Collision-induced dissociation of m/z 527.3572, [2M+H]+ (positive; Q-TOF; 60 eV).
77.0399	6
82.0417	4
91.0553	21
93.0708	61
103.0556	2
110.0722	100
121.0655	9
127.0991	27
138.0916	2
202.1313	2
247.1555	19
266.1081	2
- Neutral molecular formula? C13H21N5O
- Which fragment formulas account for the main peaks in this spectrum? 247.1555 C13H19N4O+, 127.0991 C5H11N4+, 110.0722 C5H8N3+, 93.0708 C7H9+, 91.0553 C7H7+
- Putative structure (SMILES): CCn1ncc(CNC(=O)C2CC3CC(N)C3C2)n1
- Title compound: rac-(1R,5R,6S)-6-amino-N-[(2-ethyl-2H-1,2,3-triazol-4-yl)methyl]bicyclo[3.2.0]heptane-3-carboxamide
